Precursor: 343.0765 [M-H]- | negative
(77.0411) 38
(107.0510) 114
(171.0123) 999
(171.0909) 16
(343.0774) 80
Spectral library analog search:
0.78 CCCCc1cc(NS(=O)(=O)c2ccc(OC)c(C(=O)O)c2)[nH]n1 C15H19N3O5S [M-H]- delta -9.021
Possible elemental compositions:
C17H16N2O4S (+2.0 ppm), C11H17N6O3PS (+5.0 ppm), C13H22ClFO5S (-6.6 ppm); 101 CHNOPSFCl formulas within 10 ppm
Assigned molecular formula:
C17H16N2O4S
What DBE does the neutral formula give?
11
Assigned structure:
COc1ccccc1S(=O)(=O)Nc1c(C)noc1-c1ccccc1
Which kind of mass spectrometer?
Bruker timsTOF Pro 2
Which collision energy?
20 eV
Collision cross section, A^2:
170.6
